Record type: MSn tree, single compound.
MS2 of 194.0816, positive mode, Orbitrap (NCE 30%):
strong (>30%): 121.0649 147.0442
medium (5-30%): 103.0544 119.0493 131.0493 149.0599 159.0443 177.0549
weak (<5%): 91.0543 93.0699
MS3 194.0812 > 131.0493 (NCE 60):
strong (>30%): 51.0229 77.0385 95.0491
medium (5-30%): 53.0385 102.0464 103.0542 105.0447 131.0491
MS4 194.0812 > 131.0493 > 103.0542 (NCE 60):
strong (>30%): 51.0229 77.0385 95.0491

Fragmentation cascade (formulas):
C10H12NO3+ -(CH5NO2)-> C9H7O+ -(CO)-> C8H7+
ADDUCT: [M+H]+
FORMULA: C10H11NO3
CLASS: Organic acids and derivatives / Carboxylic acids and derivatives
SMILES: C1CC(N)(C(=O)O)c2ccccc2O1
